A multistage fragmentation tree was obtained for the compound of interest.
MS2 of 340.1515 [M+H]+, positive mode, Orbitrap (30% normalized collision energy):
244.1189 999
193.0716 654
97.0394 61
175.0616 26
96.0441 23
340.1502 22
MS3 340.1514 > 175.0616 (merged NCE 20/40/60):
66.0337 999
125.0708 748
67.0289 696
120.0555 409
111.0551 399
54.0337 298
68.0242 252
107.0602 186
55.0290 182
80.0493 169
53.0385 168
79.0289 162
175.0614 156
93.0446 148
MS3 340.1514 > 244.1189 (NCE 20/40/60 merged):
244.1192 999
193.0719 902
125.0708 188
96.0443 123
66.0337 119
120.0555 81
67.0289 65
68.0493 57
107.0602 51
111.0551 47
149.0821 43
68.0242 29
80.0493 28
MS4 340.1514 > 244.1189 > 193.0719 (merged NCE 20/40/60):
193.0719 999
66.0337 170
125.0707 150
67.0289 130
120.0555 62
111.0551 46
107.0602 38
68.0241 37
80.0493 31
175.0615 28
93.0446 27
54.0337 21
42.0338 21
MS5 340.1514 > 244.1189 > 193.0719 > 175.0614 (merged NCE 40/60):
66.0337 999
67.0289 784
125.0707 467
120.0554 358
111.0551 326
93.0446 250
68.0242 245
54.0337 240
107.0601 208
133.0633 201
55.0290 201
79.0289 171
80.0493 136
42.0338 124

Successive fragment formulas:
C16H18N7O2+ -(C8H11N3O)-> C8H7N4O+
C16H18N7O2+ -(C4H4N2O)-> C12H14N5O+
From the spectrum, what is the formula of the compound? C16H17N7O2
Structure, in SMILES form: Cc1cc(C)n2nc(C(=O)N3CCC(Oc4ncccn4)C3)nc2n1
